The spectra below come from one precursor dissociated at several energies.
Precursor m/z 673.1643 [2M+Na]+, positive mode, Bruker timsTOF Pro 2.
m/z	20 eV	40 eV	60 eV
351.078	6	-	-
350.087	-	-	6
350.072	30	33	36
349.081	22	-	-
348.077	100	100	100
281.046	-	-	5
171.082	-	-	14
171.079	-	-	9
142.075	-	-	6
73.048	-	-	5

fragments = 171.082 C12H11O+
formula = C19H16ClNO2
smiles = COc1ccc2ccccc2c1CNC(=O)c1ccccc1Cl
